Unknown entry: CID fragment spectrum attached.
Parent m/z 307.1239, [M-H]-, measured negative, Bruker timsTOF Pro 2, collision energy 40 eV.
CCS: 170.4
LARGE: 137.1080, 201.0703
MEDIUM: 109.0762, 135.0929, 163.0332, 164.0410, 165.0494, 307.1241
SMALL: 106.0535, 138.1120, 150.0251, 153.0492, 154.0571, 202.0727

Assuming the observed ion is [M-H]-, M is 307.1239 + 1.0073 = 308.1312 Da.
Elemental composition C14H20N4O2S (+1.6 ppm, RDBE 7), picked from 33 formulas within 10 ppm.
Fragments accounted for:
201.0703 C8H13N2O2S-, loss of C6H6N2
165.0494 C8H9N2S-, loss of C6H10N2O2
164.0410 C8H8N2S-, loss of C6H11N2O2
163.0332 C8H7N2S-, loss of C6H12N2O2
137.1080 C8H13N2-, loss of C6H6N2O2S
135.0929 C8H11N2-, loss of C6H8N2O2S
109.0762 C6H9N2-, loss of C8H10N2O2S
106.0535 C6H6N2-, loss of C8H13N2O2S
Putative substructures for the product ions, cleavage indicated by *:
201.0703 *S(=O)(=O)c1c(CC)nn(C)c1CC
137.1080 *c1c(CC)nn(C)c1CC
135.0929 *c1c(CC)nn(C)c1CC
109.0762 *Nc1cnccc1C
Verdict: 3,5-diethyl-1-methyl-N-(4-methylpyridin-3-yl)-1H-pyrazole-4-sulfonamide, formula C14H20N4O2S, SMILES CCc1nn(C)c(CC)c1S(=O)(=O)Nc1cnccc1C.
